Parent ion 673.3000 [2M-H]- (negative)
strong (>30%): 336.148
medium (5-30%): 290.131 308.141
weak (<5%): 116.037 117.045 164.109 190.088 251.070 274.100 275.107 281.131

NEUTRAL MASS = 337.1539
FORMULA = C18H19N5O2
FRAGMENTS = 336.148 C18H18N5O2-, 190.088 C11H12NO2-
GROUPS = amide; phenol; benzene ring
SMILES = CC(C)(C)c1ccc(O)c(NC(=O)c2cccc(-n3cnnn3)c2)c1
INSTRUMENT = Bruker timsTOF Pro 2
COLLISION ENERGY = 20/40/60 eV combined
CCS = 254.6
